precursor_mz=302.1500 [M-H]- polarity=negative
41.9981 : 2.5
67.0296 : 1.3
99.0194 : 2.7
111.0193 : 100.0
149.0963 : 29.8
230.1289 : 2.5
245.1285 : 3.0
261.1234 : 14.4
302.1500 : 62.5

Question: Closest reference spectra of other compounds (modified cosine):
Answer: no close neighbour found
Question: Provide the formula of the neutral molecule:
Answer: C16H21N3O3
Question: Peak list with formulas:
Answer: 149.0963 C10H13O-; 111.0193 C4H3N2O2-
Question: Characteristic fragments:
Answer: 41.9981 = cyanate
Question: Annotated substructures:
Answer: amide, benzene ring
Question: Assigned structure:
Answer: Cc1nonc1NC(=O)C(C)Oc1ccc(C(C)(C)C)cc1
Question: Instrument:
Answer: Orbitrap ID-X
Question: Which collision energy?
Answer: 20% (normalized)
